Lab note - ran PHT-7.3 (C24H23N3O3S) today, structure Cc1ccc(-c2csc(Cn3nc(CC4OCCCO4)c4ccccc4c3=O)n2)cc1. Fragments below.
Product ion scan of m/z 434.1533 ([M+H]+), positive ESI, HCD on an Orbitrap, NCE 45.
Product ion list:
59.049 (5) = C3H7O+
87.044 (47) = C4H7O2+
146.060 (3)
148.034 (23)
188.053 (100) = C11H10NS+
201.066 (2) = C11H9N2O2+
376.112 (3) = C21H18N3O2S+
